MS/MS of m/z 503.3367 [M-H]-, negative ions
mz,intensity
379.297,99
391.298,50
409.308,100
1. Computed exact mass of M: 504.3451
2. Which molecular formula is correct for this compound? C30H48O6
3. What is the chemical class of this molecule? Prenol lipids / Triterpenoids
4. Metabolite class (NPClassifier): Terpenoids / Triterpenoids
5. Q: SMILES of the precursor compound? CC1(C)CCC2(C(=O)O)CCC3(C)C(=CCC4C5(C)CC(O)C(O)C(C)(CO)C5CCC43C)C2C1O
6. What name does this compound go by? arjungenin
7. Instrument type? Orbitrap ID-X
8. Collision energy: NCE 60%
